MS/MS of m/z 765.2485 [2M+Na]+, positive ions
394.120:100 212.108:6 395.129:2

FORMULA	C19H21N3O3S
PRECURSOR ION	C38H42N6NaO6S2+
FRAGMENTS	394.120 C19H21N3NaO3S+
SMILES	COc1ccc2c(c1)C1(CC1)CN(C(=O)Nc1nc3c(s1)COCC3)C2
INSTRUMENT	Bruker timsTOF Pro 2
COLLISION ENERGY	20/40/60 eV combined
CCS	279.5
